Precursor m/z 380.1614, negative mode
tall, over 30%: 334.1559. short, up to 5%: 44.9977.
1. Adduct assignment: [M+HCOO]-
2. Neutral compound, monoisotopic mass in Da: 335.1634
3. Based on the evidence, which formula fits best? C20H21N3O2
4. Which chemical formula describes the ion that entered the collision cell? C21H22N3O4-
5. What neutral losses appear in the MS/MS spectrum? CH2O2 (formic acid from the adduct) to 334.1559
6. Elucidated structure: O=C(NC1CC(Cn2ccnc2)CC1O)c1ccc2ccccc2c1
7. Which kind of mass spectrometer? Orbitrap ID-X
8. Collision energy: NCE 20
